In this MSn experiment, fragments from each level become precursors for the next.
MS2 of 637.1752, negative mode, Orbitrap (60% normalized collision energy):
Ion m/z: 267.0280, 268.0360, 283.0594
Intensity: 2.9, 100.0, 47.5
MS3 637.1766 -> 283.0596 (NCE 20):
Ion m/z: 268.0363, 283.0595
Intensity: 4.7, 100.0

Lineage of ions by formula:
C29H33O16- -(C13H22O11)-> C16H11O5-
Determine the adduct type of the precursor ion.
[M+HCOO]-
Give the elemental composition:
C28H32O14
What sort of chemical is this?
Isoflavonoid O-glycosides
Structure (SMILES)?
OC1C(O)C(C)OC(OCC2OC(Oc3cc(O)c4c(=O)c(-c5ccc(OC)cc5)coc4c3)C(O)C(O)C2O)C1O
